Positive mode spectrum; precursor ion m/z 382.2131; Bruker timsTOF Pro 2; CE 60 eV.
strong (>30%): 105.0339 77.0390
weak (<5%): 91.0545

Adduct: [M+H]+
Formula: C22H27N3O3
Fragments: 105.0339 C7H5O+, 77.0390 C6H5+
Diagnostic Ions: 105.0339 = benzoyl, 77.0390 = phenyl
Rdbe: 11
Smiles: CC(C)c1cc(C(=O)N(C)C2CCN(C(=O)c3ccccc3)CC2)cc(O)n1
